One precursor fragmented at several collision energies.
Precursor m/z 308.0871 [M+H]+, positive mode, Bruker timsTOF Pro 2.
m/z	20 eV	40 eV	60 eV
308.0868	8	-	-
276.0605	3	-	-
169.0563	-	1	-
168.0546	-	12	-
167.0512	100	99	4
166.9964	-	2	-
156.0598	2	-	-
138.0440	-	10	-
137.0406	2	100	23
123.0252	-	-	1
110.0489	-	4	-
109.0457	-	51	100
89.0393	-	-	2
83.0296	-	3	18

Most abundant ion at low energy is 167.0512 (C9H8FO2+); at high energy it is 109.0457 (C7H6F+).
Identify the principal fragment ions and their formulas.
167.0512 C9H8FO2+; 137.0406 C8H6FO+; 109.0457 C7H6F+
Provide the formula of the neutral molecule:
C14H14FN3O2S
Which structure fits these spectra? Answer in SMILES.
C(=O)(OC)c1cc(F)ccc1CSc1nncn1C1CC1
